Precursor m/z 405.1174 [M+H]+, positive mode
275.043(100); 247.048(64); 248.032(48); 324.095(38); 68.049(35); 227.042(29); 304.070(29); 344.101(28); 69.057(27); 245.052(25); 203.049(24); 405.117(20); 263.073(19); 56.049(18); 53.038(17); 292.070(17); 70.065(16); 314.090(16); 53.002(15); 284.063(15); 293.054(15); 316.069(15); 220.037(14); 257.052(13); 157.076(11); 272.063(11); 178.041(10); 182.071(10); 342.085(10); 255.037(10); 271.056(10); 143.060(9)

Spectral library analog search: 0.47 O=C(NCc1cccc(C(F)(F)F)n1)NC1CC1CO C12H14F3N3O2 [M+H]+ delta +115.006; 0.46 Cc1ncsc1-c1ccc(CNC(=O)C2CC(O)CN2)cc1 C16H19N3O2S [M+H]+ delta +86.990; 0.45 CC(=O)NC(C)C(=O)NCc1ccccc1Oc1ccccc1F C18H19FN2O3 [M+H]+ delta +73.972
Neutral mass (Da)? 404.1096
Formulas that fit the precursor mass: C19H15F3N4O3 (+1.2 ppm), C15H20F4O8 (+1.7 ppm), C16H31Cl2O3PS (-1.8 ppm), C14H29O7PS2 (+2.2 ppm), C17H20F3N2O4P (-2.9 ppm); 100 CHNOPSFCl formulas within 5 ppm
Which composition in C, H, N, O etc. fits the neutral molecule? C19H15F3N4O3
Fragment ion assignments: 344.101 C18H13F3N3O+, 324.095 C18H12F2N3O+, 304.070 C15H9F3N3O+, 275.043 C14H6F3N2O+, 247.048 C13H6F3N2+, 69.057 C4H7N+, 68.049 C4H6N+, 56.049 C3H6N+
Seeing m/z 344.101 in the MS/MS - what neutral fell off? CH3NO2
Which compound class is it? Diazanaphthalenes / Naphthyridines
Translate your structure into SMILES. NC1CCN(c2nc3c(cc2F)c(=O)c(C(=O)O)cn3-c2ccc(F)cc2F)C1
Identify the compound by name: Tosufloxacin
Instrument: Orbitrap ID-X
Collision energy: NCE 60%
